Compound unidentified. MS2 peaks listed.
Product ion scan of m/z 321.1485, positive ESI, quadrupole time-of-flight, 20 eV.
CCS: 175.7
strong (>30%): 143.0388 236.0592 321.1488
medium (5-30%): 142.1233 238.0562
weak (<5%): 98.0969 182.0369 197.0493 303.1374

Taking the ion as [M+H]+, the neutral mass is 321.1485 - 1.0073 = 320.1412 Da.
44 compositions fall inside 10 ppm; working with C16H21ClN4O (+2.6 ppm; RDBE 8).
Diagnostic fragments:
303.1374 C16H20ClN4+, loss of water (H2O)
236.0592 C11H11ClN3O+, loss of piperidine (C5H11N)
142.1233 C8H16NO+, loss of C8H6ClN3
Proposed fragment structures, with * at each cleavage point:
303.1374 *CC(CN1CCCCC1)Nc1cnc2cc(Cl)ccc2n1
236.0592 *CC(CO)Nc1cnc2cc(Cl)ccc2n1
142.1233 *C(CO)CN1CCCCC1
Record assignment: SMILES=OCC(CN1CCCCC1)Nc1cnc2cc(Cl)ccc2n1; formula=C16H21ClN4O
